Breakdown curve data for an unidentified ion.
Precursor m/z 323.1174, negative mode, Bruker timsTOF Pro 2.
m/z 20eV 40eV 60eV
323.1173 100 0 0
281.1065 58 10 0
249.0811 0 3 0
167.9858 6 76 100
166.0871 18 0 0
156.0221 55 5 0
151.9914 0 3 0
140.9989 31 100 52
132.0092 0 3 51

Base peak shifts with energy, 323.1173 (C16H20ClN2O3-) first, then 167.9858 (C7H3ClNO2-) at the top of the ramp.
Adduct	[M-H]-
Fragments	281.1065 C14H18ClN2O2-; 167.9858 C7H3ClNO2-; 166.0871 C9H12NO2-; 156.0221 C7H7ClNO-; 132.0092 C7H2NO2-
Formula	C16H21ClN2O3
Smiles	COc1ccc(Cl)cc1NC(=O)C(NC(C)=O)C1CCCC1
